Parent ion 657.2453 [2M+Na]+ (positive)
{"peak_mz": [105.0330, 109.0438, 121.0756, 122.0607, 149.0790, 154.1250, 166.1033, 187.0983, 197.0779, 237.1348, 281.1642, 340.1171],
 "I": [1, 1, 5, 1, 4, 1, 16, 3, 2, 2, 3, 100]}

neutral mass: 317.1277
formula: C18H15N5O
fragments: 340.1171 C18H15N5NaO+
smiles: CC(NC(=O)c1ccccc1)c1nc2c3ccccc3ncn2n1
instrument: Bruker timsTOF Pro 2
collision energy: 60 eV
ccs: 243.5
